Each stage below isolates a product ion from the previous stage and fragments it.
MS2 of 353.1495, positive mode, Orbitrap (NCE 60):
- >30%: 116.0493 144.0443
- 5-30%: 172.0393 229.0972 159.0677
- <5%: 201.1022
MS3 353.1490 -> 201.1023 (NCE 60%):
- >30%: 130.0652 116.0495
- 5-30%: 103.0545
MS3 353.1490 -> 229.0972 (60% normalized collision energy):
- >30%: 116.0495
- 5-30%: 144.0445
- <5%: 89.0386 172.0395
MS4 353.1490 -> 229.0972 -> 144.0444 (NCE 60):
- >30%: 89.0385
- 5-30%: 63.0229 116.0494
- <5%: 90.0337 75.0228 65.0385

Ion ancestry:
C20H21N2O4+ -(C8H8O3)-> C12H13N2O+
C20H21N2O4+ -(C7H8O2)-> C13H13N2O2+ -(C4H7NO)-> C9H6NO+
1. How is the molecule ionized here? [M+H]+
2. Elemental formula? C20H20N2O4
3. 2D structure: c1cccc(OC)c1OCCN(C)C(=O)c1cc(=O)[nH]c2ccccc12
4. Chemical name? N-[2-(2-methoxyphenoxy)ethyl]-N-methyl-2-oxo-1,2-dihydroquinoline-4-carboxamide
